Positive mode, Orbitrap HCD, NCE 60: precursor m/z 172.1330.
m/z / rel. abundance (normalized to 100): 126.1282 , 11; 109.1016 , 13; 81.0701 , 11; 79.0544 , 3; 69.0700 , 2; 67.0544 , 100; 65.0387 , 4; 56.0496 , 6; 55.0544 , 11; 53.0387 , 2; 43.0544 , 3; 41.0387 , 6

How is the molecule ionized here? [M+H]+
Write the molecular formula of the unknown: C9H17NO2
Write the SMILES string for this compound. CCC1CCC(N)(C(=O)O)CC1
